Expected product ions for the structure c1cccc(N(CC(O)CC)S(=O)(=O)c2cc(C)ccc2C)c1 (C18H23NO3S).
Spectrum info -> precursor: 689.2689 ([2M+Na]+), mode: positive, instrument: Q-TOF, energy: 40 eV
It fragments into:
high (> 30 %): [356.1297]
mid (5–30 %): [165.1155]
low (≤ 5 %): [81.0314]
CCS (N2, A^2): 262.4
